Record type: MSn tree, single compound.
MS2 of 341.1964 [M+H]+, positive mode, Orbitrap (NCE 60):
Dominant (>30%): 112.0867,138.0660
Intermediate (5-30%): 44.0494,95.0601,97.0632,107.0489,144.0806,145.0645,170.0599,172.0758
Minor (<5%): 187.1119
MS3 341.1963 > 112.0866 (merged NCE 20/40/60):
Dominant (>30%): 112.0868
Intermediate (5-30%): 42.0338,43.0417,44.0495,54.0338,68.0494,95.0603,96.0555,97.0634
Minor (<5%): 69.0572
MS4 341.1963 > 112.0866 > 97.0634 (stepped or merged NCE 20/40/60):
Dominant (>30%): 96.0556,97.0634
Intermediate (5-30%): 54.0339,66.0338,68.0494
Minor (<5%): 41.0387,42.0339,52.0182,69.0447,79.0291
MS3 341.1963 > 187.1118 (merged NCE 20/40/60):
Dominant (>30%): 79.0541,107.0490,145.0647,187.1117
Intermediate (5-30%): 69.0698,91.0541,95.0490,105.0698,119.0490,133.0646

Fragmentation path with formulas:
C19H25N4O2+ -(C14H15NO2)-> C5H10N3+ -(CH3)-> C4H7N3+
C19H25N4O2+ -(C6H10N4O)-> C13H15O+
1. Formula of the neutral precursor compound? C19H24N4O2
2. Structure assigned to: 1-{3,4-dihydrospiro[1-benzopyran-2,1'-cyclopentan]-4-yl}-3-(1,3-dimethyl-1H-pyrazol-5-yl)urea
3. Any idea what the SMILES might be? Cc1cc(NC(=O)NC2CC3(CCCC3)Oc3ccccc32)n(C)n1
